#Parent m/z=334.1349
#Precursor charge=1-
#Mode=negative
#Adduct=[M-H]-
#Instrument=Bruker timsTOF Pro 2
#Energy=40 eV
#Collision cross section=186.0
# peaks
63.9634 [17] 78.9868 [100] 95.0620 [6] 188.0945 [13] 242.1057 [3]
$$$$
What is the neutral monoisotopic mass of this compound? 335.1416. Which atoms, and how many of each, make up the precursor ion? C15H20N5O2S-. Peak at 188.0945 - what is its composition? C9H10N5-. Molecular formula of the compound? C15H21N5O2S. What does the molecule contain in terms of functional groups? sulfone; pyrazole. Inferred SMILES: O=S(C)(=O)CC1(CNc2ccc(-n3nc(C)cc3C)nn2)CC1.
